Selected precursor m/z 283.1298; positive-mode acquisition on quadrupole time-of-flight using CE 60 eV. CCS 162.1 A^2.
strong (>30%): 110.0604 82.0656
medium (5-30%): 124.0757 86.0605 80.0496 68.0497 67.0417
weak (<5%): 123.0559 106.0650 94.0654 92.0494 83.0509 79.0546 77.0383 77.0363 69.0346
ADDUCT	[M+H]+
FORMULA	C13H18N2O5
SMILES	Cc1noc(C)c1C(C)C(=O)N1CCOCC1C(=O)O
